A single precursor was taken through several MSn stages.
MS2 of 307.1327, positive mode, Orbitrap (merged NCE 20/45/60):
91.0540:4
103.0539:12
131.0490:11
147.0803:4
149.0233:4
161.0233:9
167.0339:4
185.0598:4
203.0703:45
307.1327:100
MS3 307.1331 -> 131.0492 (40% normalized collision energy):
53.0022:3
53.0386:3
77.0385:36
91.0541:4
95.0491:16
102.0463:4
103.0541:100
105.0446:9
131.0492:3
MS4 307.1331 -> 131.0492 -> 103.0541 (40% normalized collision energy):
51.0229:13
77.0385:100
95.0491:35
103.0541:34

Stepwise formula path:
C20H19O3+ -(C11H12O2)-> C9H7O+ -(CO)-> C8H7+
Adduct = [M+H]+
Formula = C20H18O3
Class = Chalcones and dihydrochalcones
Smiles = CC1(C)C=Cc2c(ccc(C(=O)C=Cc3ccccc3)c2O)O1
Name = lonchocarpin
Main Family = Fabaceae
